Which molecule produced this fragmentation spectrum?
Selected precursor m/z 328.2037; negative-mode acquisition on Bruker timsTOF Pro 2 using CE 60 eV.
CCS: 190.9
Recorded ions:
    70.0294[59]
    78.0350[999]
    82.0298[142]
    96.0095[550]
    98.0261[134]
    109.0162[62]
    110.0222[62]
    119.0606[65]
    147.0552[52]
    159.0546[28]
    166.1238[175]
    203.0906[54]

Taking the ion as [M-H]-, the neutral mass is 328.2037 + 1.0073 = 329.2110 Da.
The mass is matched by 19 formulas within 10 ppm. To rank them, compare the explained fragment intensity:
C16H28FN3O3 -1.5 ppm, 92%
C16H31N3O2S -8.3 ppm, 92%
C19H27N3O2 +2.0 ppm, 90%
Tie-break: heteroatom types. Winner C19H27N3O2 (+2.0 ppm, RDBE 8); runner-up C16H28FN3O3 needs more element kinds.
Fragment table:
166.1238 C10H16NO-, loss of C9H10N2O
147.0552 C8H7N2O-, loss of C11H19NO
119.0606 C7H7N2-, loss of C12H19NO2
110.0222 C5H4NO2-, loss of C14H22N2
109.0162 C5H3NO2-, loss of C14H23N2
96.0095 C4H2NO2-, loss of C15H24N2
82.0298 C4H4NO-, loss of C15H22N2O
78.0350 C5H4N-, loss of C14H22N2O2
70.0294 C3H4NO-, loss of C16H22N2O
Putative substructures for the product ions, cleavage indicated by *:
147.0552 *C(=O)NC(C)c1ccncc1
119.0606 *NC(C)c1ccncc1
110.0222 *C(=O)C1CC(=O)N(*)C1
109.0162 *C(=O)C1CC(=O)N(*)C1
On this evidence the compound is 1-(4-methylcyclohexyl)-5-oxo-N-[1-(pyridin-4-yl)ethyl]pyrrolidine-3-carboxamide (C19H27N3O2), SMILES C1C(C(=O)NC(C)c2ccncc2)CC(=O)N1C1CCC(C)CC1.
